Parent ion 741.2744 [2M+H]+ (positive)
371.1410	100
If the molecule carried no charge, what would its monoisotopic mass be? 370.1329. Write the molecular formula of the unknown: C20H19FN2O4. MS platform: Bruker timsTOF Pro 2. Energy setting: 20 eV. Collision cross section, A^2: 256.9.
